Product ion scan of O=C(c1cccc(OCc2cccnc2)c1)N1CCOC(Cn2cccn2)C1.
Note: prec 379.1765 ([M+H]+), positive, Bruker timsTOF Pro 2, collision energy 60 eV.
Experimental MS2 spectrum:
92.050,1.00 C6H6N+; 129.070,0.10; 154.066,0.19 C11H8N+; 155.073,0.13 C11H9N+; 156.082,0.46 C11H10N+
167.073,0.10 C12H9N+; 184.076,0.12 C12H10NO+; 212.071,0.14 C13H10NO2+
